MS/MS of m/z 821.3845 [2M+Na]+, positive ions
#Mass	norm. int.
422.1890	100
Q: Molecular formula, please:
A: C22H29N3O2S
Q: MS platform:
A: Bruker timsTOF Pro 2
Q: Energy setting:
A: 20/40/60 eV combined
Q: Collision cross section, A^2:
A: 289.7
